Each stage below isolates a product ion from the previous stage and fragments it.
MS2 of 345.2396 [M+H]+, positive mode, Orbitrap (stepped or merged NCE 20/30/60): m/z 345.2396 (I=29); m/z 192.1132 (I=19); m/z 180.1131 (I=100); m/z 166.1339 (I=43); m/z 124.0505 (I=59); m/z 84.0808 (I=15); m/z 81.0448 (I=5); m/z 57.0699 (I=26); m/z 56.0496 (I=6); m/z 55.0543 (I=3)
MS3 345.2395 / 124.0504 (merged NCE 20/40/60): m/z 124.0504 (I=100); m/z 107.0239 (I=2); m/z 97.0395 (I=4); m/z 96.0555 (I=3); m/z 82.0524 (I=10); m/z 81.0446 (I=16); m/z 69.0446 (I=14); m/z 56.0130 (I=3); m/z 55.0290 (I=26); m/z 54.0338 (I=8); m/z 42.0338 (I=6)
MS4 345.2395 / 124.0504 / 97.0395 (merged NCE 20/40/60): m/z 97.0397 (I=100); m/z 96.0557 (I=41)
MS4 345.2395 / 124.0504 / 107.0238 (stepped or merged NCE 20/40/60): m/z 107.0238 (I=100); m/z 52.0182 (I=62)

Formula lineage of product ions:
C18H29N6O+, minus C13H23N3 gives C5H6N3O+, minus CHN gives C4H5N2O+
C18H29N6O+, minus C13H23N3 gives C5H6N3O+, minus H3N gives C5H3N2O+
- Determine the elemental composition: C18H28N6O
- Annotated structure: Cc1c(NC(=O)N2CCC(c3ccnn3C)CC2)cnn1CC(C)C
